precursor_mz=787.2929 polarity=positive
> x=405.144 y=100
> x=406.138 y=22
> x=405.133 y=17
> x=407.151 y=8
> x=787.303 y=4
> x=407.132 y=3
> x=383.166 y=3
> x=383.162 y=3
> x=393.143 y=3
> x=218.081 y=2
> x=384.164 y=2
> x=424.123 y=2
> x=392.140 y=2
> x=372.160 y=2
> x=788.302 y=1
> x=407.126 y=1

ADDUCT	[2M+Na]+
FORMULA	C21H22N2O5
GROUPS	amide, phenol, benzene ring, pyrrolidine
SMILES	O=C(Nc1ccc2c(c1)OCCCO2)C1CCCN1C(=O)c1ccccc1O
INSTRUMENT	Bruker timsTOF Pro 2
COLLISION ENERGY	20 eV
CCS	266.6
